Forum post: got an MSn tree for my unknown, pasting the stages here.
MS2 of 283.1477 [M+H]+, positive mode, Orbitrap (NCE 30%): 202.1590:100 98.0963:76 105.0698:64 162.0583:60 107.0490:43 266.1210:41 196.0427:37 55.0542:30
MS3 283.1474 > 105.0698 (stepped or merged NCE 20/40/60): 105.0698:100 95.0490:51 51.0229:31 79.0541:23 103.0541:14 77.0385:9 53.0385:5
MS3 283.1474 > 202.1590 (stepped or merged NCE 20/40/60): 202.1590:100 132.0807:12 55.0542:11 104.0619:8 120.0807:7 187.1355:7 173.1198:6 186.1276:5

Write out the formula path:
C14H23N2O2S+ -(C6H14N2O2S)-> C8H9+
Q: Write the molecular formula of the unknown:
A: C14H22N2O2S
Q: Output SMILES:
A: CC1CCCCN1S(=O)(=O)c1ccc(CCN)cc1
